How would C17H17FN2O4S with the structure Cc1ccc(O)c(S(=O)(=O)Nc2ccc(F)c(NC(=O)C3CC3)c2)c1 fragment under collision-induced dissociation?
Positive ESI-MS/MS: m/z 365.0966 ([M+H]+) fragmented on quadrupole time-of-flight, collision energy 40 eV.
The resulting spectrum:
	123.045 : 3
	125.052 : 3 = C6H6FN2+
	126.060 : 100
	153.047 : 2 = C7H6FN2O+
	166.067 : 3 = C9H9FNO+
	193.078 : 2 = C10H10FN2O+
	194.086 : 12
	195.093 : 12 = C10H12FN2O+
